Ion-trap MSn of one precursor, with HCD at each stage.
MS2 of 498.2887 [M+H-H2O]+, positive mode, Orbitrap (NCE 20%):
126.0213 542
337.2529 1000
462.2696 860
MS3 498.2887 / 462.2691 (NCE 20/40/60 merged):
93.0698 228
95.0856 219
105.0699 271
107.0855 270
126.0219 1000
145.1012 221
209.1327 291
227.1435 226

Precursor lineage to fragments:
C26H44NO6S+, minus H4O2 gives C26H40NO4S+
1. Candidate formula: C26H45NO7S
2. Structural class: Lipids and lipid-like molecules > Steroids and steroid derivatives
3. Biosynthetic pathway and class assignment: Terpenoids > Steroids > Cholane steroids
4. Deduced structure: CC(CCC(=O)NCCS(=O)(=O)O)C1CCC2C3C(O)CC4CC(O)CCC4(C)C3CC(O)C12C
5. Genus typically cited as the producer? Homo
